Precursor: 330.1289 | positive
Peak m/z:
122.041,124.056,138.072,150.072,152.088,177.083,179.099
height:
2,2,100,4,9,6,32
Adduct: [M+H]+
Neutral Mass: 329.1209
Formula: C14H20FN3O3S
Precursor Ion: C14H21FN3O3S+
Smiles: O=S(=O)(N1CCOCC1)N1CCN(c2ccccc2F)CC1
Instrument: Bruker timsTOF Pro 2
Collision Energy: 40 eV
Ccs: 169.6
